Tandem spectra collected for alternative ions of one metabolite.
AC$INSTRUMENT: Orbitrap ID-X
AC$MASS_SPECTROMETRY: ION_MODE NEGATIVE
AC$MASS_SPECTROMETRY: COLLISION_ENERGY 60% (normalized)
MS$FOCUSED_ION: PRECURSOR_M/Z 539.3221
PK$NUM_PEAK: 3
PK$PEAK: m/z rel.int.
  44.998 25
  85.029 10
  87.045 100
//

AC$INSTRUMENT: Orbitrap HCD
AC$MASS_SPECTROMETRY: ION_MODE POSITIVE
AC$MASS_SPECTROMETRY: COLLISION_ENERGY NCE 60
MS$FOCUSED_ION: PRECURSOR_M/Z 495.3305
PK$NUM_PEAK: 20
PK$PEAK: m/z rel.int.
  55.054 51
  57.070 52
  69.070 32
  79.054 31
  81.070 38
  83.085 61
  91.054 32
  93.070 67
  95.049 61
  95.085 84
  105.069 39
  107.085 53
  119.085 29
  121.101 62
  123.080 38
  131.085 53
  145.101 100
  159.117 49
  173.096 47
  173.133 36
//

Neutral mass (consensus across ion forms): 494.3239 from 539.3221 as [M+HCOO]-, 494.3232 from 495.3305 as [M+H]+
Q: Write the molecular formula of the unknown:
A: C28H46O7
Q: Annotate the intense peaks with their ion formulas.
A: from the [M+H]+ precursor, 145.101 C11H13+, 121.101 C9H13+, 95.085 C7H11+, 93.070 C7H9+, 83.085 C6H11+
Q: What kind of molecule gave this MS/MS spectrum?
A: Bile acids, alcohols and derivatives
Q: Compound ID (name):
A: Panuosterone
Q: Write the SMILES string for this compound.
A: C1CC2(C)C(C(C)(O)C(O)CC(C)(O)C(C)C)CCC2(O)C2=CC(=O)C3CC(O)C(O)CC3(C)C12
